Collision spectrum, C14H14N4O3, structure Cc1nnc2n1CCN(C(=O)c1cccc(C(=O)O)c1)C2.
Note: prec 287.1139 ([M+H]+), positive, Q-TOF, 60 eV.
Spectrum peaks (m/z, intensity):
65.0393, 0.28
74.0160, 0.02 (C6H2+)
75.0237, 0.14 (C6H3+)
77.0394, 0.08 (C6H5+)
84.0566, 0.05 (C3H6N3+)
93.0341, 0.21 (C6H5O+)
96.0563, 0.05 (C4H6N3+)
97.0641, 0.03
103.0186, 0.10 (C7H3O+)
105.0338, 0.05 (C7H5O+)
110.0721, 0.16 (C5H8N3+)
121.0291, 1.00 (C7H5O2+)
133.0288, 0.03 (C8H5O2+)
137.0827, 0.40 (C6H9N4+)
149.0252, 0.35 (C8H5O3+)
